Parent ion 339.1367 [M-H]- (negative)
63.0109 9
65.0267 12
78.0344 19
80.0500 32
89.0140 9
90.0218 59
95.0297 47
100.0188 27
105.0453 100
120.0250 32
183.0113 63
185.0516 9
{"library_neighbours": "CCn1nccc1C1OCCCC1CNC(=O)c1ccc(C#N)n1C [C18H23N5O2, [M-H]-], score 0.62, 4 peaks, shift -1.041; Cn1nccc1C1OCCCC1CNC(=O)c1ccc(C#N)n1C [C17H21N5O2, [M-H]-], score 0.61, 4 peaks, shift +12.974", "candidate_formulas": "C10H25N6O3PS (-2.0 ppm), C17H17FN6O (-2.4 ppm), C14H26F2N2OS2 (-4.4 ppm); 30 CHNOPSFCl formulas within 5 ppm", "formula": "C17H17FN6O", "groups": "amide; benzene ring; pyrazole; aryl fluoride", "smiles": "Cn1cc(-c2cn(C(C(=O)NC3CC3)c3ccc(F)cc3)nn2)cn1", "instrument": "Orbitrap ID-X", "collision_energy": "NCE 60"}
